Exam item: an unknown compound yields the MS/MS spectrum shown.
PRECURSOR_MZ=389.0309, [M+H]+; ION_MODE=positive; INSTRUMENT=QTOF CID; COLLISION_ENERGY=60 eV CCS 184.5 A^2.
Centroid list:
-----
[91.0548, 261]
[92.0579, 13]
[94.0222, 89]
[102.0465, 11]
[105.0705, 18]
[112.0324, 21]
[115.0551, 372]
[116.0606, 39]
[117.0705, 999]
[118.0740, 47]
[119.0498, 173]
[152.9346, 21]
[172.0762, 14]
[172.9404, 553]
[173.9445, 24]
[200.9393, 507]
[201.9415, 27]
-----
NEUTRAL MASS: 388.0223
PRECURSOR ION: C18H15BrFN2O2+
FRAGMENTS: 172.9404 C6H3BrF+, 94.0222 C6H3F+
FORMULA: C18H14BrFN2O2
RDBE: 12
GROUPS: amide; benzene ring; aryl fluoride; aryl bromide
SMILES: Cc1ccc(-c2cnc(CNC(=O)c3cc(F)ccc3Br)o2)cc1
